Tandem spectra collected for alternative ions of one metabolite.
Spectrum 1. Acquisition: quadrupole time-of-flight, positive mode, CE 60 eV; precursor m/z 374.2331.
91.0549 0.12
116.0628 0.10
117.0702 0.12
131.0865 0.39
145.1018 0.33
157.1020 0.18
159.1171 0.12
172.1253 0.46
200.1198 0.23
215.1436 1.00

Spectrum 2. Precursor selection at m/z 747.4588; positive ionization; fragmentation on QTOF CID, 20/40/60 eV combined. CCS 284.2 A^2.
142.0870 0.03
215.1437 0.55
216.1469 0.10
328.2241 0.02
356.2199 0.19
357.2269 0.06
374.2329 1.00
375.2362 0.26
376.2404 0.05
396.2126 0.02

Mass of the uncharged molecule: 373.2258 from 374.2331 as [M+H]+; 373.2258 from 747.4588 as [2M+H]+.
Q: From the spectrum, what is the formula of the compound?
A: C22H31NO4
Q: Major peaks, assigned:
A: from the [2M+H]+ precursor, 374.2329 C22H32NO4+; 356.2199 C22H30NO3+; 215.1437 C15H19O+; 142.0870 C7H12NO2+
Q: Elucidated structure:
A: CC1(C)CCC(C)(C)c2cc(C(=O)NCC3(C(=O)O)CCOCC3)ccc21
Q: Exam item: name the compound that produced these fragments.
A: 4-{[(5,5,8,8-tetramethyl-5,6,7,8-tetrahydronaphthalen-2-yl)formamido]methyl}oxane-4-carboxylic acid
